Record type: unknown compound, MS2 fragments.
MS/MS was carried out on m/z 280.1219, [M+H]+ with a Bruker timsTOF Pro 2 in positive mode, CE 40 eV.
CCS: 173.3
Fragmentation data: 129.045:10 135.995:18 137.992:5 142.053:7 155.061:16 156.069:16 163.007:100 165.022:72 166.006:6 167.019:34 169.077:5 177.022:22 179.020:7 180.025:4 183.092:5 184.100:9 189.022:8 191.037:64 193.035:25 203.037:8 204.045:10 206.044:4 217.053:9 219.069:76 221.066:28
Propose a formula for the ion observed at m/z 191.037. C10H8ClN2+
Assigned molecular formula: C14H18ClN3O
Which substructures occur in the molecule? alcohol; secondary amine; aniline nitrogen; nitrile; benzene ring; piperidine; aryl chloride
Best-matching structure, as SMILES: N(CCO)C1CCN(c2ccc(C#N)c(Cl)c2)CC1
Exam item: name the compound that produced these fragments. 2-chloro-4-{4-[(2-hydroxyethyl)amino]piperidin-1-yl}benzonitrile
